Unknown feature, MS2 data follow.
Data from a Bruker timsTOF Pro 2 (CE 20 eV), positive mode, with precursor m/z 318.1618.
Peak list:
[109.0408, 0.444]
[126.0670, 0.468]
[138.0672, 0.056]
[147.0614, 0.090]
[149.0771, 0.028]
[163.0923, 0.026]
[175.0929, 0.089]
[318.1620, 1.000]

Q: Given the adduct [M+H]+, what is the neutral mass? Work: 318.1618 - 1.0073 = 317.1545 Da.
formula_candidates=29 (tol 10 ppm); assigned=C17H20FN3O2; error=+1.8 ppm; rdbe=9
Annotated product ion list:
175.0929 C12H12F+, loss of C5H9N3O2
147.0614 C10H8F+, loss of C7H13N3O2
Solution: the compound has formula C17H20FN3O2 and SMILES Cc1cc(C(=O)NCC2(c3ccc(F)cc3)CCOCC2)[nH]n1.
Remember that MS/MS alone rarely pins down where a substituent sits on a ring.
